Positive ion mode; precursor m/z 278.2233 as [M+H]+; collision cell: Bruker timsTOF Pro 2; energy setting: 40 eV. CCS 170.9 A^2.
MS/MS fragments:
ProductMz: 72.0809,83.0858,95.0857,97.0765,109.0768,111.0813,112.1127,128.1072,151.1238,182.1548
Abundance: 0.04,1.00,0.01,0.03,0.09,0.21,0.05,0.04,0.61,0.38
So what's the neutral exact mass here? 277.2154. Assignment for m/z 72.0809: C4H10N+. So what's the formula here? C16H27N3O. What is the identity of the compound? N-[3-(3,5-dimethyl-1H-pyrazol-1-yl)-2-methylpropyl]cyclohexanecarboxamide. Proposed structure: Cc1cc(C)n(CC(C)CNC(=O)C2CCCCC2)n1.
